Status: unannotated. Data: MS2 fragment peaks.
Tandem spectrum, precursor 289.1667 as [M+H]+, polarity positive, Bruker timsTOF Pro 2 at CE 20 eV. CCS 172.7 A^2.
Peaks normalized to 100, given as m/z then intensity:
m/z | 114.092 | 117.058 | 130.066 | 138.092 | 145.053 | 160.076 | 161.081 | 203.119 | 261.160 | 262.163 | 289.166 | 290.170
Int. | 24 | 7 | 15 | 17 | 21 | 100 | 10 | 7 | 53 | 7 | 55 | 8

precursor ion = C15H21N4O2+
fragments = 145.053 C7H5N4+; 114.092 C6H12NO+
formula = C15H20N4O2
smiles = COc1cccc(-n2cc(CN3CCOCC3C)nn2)c1
